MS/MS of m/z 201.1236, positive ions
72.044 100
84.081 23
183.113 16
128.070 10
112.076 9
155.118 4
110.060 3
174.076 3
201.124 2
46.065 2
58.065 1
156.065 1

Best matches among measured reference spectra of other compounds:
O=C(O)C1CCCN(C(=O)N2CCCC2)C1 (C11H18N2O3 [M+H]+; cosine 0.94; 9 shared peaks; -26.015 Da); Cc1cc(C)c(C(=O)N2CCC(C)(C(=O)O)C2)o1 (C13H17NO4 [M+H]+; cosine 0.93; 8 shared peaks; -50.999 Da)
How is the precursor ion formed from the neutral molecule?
[M+H]+
What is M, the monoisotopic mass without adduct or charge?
200.1161
Candidate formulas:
C9H16N2O3 (+1.2 ppm)
Provide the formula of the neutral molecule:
C9H16N2O3
Which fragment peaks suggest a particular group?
84.081 = tetrahydropyridinium (piperidine type)
Predicted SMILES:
CN(C)C(=O)N1CCCC(C(=O)O)C1
Instrument:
Orbitrap ID-X
CE:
30% (normalized)
